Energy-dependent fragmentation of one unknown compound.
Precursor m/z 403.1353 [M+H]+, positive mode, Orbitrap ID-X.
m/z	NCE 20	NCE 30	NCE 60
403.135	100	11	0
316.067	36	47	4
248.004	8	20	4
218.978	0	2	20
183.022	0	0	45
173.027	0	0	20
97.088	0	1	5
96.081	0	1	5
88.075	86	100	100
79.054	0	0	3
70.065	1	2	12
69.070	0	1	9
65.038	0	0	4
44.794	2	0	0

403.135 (C17H27N2O5S2+) rules the low-energy spectrum, and 88.075 (C4H10NO+) rules the high-energy one.
FRAGMENTS: 316.067 C13H18NO4S2+; 248.004 C8H10NO4S2+; 218.978 C7H7O4S2+; 88.075 C4H10NO+; 70.065 C4H8N+
FORMULA: C17H26N2O5S2
SMILES: CC1(N2CCOCC2)CCN(S(=O)(=O)c2cccc(S(C)(=O)=O)c2)CC1
